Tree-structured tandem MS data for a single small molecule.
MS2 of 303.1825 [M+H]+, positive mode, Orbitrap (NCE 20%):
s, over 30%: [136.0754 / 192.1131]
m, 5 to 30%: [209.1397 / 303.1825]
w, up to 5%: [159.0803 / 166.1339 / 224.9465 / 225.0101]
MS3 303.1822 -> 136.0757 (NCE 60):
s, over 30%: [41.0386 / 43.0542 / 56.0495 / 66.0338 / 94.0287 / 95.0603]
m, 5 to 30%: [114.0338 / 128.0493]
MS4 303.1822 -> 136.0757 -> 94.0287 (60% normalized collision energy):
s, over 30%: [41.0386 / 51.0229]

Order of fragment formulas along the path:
C16H23N4O2+ -(C8H13N3O)-> C8H10NO+ -(C3H6)-> C5H4NO+
- Which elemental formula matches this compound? C16H22N4O2
- Top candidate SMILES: Cc1cc(C2CCCN(C(=O)NCCc3ccco3)C2)n[nH]1
